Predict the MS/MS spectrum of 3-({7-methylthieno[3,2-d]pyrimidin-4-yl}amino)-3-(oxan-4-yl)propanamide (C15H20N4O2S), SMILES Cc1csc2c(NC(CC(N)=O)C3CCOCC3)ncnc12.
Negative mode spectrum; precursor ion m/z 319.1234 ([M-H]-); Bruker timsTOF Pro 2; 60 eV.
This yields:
230.080 : 3, 164.027 : 100 "C7H6N3S-", 137.017 : 29 "C6H5N2S-", 107.059 : 7, 106.042 : 5, 76.019 : 8
CCS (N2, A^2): 177.6
